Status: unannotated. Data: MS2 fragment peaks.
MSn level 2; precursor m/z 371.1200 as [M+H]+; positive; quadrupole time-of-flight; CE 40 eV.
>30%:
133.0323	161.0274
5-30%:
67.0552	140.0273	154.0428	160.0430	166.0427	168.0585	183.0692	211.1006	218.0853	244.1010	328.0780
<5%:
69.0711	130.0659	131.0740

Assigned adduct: [M+H]+. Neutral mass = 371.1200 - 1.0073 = 370.1127 Da.
10 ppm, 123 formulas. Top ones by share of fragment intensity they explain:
C17H21Cl2FN4 0.0 ppm, 100%
C20H16F2N2O3 -0.5 ppm, 100%
C17H23ClN2O3S +2.5 ppm, 100%
The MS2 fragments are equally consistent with C17H23ClN2O3S and with C17H21Cl2FN4; C17H23ClN2O3S is the formula (+2.5 ppm, RDBE 7).
Working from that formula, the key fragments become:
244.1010 C11H18NO3S+, loss of C6H6ClN
218.0853 C9H16NO3S+, loss of C8H8ClN
211.1006 C11H16ClN2+, loss of C6H8O3S
161.0274 C6H9O3S+, loss of C11H15ClN2
133.0323 C5H9O2S+, loss of C12H15ClN2O
Substructures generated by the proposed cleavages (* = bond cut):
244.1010 *CCCN(CC*)C(=O)C1CCS(=O)(=O)CC1
211.1006 *N1CCCN(c2ccccc2Cl)CC1
161.0274 *C(=O)C1CCS(=O)(=O)CC1
133.0323 *C1CCS(=O)(=O)CC1
With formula C17H23ClN2O3S, the structure that explains the spectrum is c1ccc(N2CCCN(C(=O)C3CCS(=O)(=O)CC3)CC2)c(Cl)c1.
